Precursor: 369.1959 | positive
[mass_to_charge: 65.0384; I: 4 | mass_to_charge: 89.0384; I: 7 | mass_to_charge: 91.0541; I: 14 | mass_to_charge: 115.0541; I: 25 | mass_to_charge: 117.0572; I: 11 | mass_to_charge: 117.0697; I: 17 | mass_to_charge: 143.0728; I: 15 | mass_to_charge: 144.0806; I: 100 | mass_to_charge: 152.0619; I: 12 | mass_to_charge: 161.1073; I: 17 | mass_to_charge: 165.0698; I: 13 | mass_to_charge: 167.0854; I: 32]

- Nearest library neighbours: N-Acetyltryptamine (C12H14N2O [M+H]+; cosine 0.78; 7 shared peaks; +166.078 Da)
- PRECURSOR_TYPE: [M+H]+
- Which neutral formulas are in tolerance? C25H24N2O (-0.7 ppm), C17H34ClO4P (+0.8 ppm), C22H25FN2O2 (-3.8 ppm), C16H33ClN2O3S (-3.9 ppm), C11H29N8O2PS (+3.9 ppm); 27 CHNOPSFCl formulas within 5 ppm
- Based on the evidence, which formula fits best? C25H24N2O
- Fragmentation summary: 167.0854 C13H11+; 144.0806 C10H10N+; 115.0541 C9H7+
- What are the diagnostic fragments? 91.0541 = benzyl/tropylium
- What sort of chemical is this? Diphenylmethanes
- What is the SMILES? O=C(CC(c1ccccc1)c1ccccc1)NCCc1c[nH]c2ccccc12
- Which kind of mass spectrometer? Orbitrap ID-X, MSn scans merged into one pseudo-MS2
- Which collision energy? merged NCE 20/30/40/60
